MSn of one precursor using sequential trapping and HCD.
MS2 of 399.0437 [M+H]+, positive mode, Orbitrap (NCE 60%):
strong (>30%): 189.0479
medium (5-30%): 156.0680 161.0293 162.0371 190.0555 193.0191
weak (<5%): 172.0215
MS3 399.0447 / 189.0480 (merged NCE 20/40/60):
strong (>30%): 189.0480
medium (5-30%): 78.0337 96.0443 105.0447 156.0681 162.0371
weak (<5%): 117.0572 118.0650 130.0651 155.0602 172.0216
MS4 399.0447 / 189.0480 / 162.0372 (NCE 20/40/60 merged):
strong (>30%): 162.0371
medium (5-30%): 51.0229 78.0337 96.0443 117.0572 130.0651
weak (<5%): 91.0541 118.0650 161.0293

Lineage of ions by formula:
C17H14F3N2O2S2+, minus C7H5F3O2S gives C10H9N2S+, minus CHN gives C9H8NS+
FORMULA	C17H13F3N2O2S2
SMILES	O=S(=O)(NCc1ccnc(-c2ccsc2)c1)c1ccccc1C(F)(F)F
